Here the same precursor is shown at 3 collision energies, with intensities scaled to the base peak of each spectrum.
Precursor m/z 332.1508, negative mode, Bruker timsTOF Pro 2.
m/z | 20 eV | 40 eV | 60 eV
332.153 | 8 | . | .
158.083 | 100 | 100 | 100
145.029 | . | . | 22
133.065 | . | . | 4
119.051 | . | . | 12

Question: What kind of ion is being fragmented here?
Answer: [M-H]-
Question: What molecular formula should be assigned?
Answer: C18H23NO5
Question: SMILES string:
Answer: O=C(O)CN(C(=O)Cc1ccc2c(c1)CCCO2)C1CCOCC1
